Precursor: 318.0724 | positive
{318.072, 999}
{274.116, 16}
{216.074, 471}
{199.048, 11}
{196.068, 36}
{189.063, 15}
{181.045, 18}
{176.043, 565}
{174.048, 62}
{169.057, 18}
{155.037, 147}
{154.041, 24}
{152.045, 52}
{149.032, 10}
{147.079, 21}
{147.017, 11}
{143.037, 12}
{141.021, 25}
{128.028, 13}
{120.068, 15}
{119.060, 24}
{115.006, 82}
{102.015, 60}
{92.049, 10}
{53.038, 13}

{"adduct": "[M+H]+", "formula": "C12H11ClF3N5", "precursor_ion": "C12H12ClF3N5+", "groups": "pyrazole, pyrimidine, trifluoromethyl, aryl chloride", "smiles": "FC(F)(F)c1cc(N2CC(Cn3cc(Cl)cn3)C2)ncn1", "name": "4-{3-[(4-chloro-1H-pyrazol-1-yl)methyl]azetidin-1-yl}-6-(trifluoromethyl)pyrimidine", "instrument": "Orbitrap ID-X", "collision_energy": "stepped or merged NCE 20/45/60"}
